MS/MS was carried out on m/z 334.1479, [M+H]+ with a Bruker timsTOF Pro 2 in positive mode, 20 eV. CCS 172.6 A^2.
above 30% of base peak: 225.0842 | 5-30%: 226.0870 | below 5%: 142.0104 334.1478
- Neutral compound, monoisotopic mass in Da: 333.1401
- Suggest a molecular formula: C16H17F2N5O
- Which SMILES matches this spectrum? O=C(c1ncc(F)cc1F)N1CCCC1Cn1cc(C2CC2)nn1
- What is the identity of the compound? 2-[(2S)-2-[(4-cyclopropyl-1H-1,2,3-triazol-1-yl)methyl]pyrrolidine-1-carbonyl]-3,5-difluoropyridine
